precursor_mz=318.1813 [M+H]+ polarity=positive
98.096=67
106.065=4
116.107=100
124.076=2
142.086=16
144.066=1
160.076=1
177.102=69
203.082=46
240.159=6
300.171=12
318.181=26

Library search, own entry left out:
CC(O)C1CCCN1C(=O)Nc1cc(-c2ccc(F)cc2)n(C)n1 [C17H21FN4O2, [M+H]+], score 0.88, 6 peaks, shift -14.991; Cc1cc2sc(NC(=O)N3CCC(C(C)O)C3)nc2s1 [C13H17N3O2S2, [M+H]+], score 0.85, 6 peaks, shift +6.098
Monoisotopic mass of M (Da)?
317.1739
So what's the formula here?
C17H23N3O3
Key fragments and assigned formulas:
300.171 C17H22N3O2+; 203.082 C11H11N2O2+; 177.102 C10H13N2O+; 142.086 C7H12NO2+; 116.107 C6H14NO+; 106.065 C7H8N+; 98.096 C6H12N+
Structure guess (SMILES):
C1N(C(=O)NC2CCN(c3ccccc3)C2=O)CCCC1(C)O
Instrument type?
Orbitrap ID-X
Collision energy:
NCE 20%
